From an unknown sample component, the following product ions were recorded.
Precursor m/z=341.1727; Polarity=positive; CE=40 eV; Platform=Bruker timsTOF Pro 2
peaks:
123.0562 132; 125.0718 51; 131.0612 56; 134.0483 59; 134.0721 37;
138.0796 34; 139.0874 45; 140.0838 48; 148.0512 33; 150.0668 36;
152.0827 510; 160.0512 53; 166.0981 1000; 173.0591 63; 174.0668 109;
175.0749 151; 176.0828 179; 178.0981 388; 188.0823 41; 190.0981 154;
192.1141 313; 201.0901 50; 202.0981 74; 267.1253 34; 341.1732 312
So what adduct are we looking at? [M+H]+
Determine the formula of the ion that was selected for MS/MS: C17H21N6O2+
m/z 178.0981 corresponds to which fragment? C9H12N3O+
Which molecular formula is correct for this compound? C17H20N6O2
Substructures: methoxy, aniline nitrogen, benzene ring, piperazine, imidazole, pyrimidine
Proposed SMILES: COc1nc(C)cc(N2CCN(c3cccc4[nH]c(=O)[nH]c34)CC2)n1
